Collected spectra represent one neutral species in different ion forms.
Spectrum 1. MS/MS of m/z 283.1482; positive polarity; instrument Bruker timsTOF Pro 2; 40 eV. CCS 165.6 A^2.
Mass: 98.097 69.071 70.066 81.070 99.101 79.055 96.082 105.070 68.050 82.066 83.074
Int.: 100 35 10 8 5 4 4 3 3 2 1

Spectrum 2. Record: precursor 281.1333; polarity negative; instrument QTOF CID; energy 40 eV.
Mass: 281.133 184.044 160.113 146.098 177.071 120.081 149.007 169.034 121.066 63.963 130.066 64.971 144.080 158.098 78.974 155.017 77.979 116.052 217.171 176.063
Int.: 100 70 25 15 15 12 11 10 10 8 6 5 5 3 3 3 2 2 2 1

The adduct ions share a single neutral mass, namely 282.1409 from 283.1482 as [M+H]+; 282.1406 from 281.1333 as [M-H]-.
1. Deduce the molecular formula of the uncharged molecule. C14H22N2O2S
2. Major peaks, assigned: from the [M+H]+ precursor, 98.097 C6H12N+, 81.070 C6H9+, 79.055 C6H7+, 70.066 C4H8N+, 69.071 C5H9+
3. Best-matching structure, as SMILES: CCc1ccccc1S(=O)(=O)NC1CCNCC1C
